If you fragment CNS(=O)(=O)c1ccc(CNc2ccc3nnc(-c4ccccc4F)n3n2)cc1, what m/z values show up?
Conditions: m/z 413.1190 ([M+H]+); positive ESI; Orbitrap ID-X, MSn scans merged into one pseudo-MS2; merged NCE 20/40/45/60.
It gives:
m/z, norm. int., label
120.0807, 100.0, 
413.1188, 63.2, C19H18FN6O2S+
229.0760, 41.0, 
215.0728, 39.9, C11H8FN4+
91.0542, 31.1, C7H7+
78.0464, 24.2, 
65.0386, 12.5, 
54.0337, 10.1, 
89.0384, 7.3, C7H5+
318.1151, 7.3, C18H13FN5+
90.0463, 7.2, 
230.0838, 7.1, C11H9FN5+
